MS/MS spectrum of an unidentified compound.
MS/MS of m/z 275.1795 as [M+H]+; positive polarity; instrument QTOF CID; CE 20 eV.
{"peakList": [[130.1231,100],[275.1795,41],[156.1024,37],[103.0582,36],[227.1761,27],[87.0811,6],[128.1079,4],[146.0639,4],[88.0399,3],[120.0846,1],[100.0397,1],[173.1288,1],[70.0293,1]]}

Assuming [M+H]+, what neutral mass results? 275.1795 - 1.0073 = 274.1722 Da.
Accurate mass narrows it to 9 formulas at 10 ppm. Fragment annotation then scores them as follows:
C8H21F3N6O -2.4 ppm, 48%
C13H26N2O2S +2.6 ppm, 98%
C18H23FO -3.9 ppm, 3%
C15H24F2O2 -8.1 ppm, 3%
C15H27ClO2 +8.3 ppm, 3%
Second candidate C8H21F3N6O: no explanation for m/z 103.0582. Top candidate C13H26N2O2S: C5H11S+.
Going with C13H26N2O2S here - most fragments fit it, +2.6 ppm off, RDBE 2.
Can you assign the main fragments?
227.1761 C12H23N2O2+, loss of methanethiol (CH4S)
156.1024 C8H14NO2+, loss of C5H13NS
146.0639 C6H12NOS+, loss of C7H15NO
130.1231 C7H16NO+, loss of C6H11NOS
128.1079 C7H14NO+, loss of C6H13NOS
103.0582 C5H11S+, loss of C8H16N2O2
87.0811 C5H11O+, loss of C8H16N2OS
The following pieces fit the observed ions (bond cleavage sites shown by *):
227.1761 *CC(CC)NC(=O)N1CCOC(C)(CC)C1
156.1024 *C(=O)N1CCOC(C)(CC)C1
146.0639 *C(=O)NC(CC)CSC
130.1231 *N1CCOC(C)(CC)C1
Solution: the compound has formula C13H26N2O2S and SMILES CCC(CSC)NC(=O)N1CCOC(C)(CC)C1.
